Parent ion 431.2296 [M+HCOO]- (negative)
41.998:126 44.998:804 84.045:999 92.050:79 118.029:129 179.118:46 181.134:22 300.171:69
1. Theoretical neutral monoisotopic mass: 386.2318
2. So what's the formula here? C21H30N4O3
3. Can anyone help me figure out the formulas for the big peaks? 118.029 C7H4NO-; 84.045 C4H6NO-; 41.998 CNO-
4. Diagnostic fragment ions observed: 41.998 = cyanate
5. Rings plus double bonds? 9
6. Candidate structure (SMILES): CN(CC1CCN(C(=O)Nc2ccccc2)CC1)C(=O)CCN1CCCC1=O
7. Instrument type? Orbitrap ID-X
8. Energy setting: 60% (normalized)
